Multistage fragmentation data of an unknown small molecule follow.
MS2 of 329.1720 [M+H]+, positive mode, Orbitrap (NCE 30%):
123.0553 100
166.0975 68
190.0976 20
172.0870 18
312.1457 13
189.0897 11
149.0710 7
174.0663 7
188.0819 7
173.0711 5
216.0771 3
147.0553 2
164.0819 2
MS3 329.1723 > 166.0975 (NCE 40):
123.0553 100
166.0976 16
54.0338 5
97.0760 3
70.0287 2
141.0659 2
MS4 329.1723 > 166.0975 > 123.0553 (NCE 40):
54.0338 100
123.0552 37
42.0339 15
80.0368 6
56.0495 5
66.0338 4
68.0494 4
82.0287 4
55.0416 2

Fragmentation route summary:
C16H21N6O2+ -(C8H9N3O)-> C8H12N3O+ -(C2H5N)-> C6H7N2O+
Question: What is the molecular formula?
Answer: C16H20N6O2
Question: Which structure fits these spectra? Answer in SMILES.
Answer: Cc1cc(C(=O)N2CCN(c3ncccc3C(N)=O)CC2)n(C)n1
